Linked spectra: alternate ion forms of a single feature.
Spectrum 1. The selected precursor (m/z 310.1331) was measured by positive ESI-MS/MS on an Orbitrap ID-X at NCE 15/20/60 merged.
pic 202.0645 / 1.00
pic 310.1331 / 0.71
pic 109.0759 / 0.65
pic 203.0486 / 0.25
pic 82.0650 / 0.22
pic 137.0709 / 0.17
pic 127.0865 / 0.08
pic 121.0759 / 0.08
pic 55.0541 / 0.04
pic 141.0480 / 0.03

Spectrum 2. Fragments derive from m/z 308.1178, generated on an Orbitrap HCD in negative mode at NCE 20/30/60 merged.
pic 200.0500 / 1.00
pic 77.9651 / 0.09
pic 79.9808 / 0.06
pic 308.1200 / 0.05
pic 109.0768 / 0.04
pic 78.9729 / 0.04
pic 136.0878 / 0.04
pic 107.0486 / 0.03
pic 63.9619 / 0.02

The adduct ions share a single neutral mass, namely 309.1258 from 310.1331 as [M+H]+; 309.1251 from 308.1178 as [M-H]-.
1. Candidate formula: C13H19N5O2S
2. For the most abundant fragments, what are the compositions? from the [M+H]+ precursor, 202.0645 C7H12N3O2S+; 141.0480 C6H9N2S+; 121.0759 C7H9N2+; 109.0759 C6H9N2+; 55.0541 C4H7+
3. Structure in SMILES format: CCc1cc(CNS(=O)(=O)c2cn3c(n2)CCCC3)[nH]n1
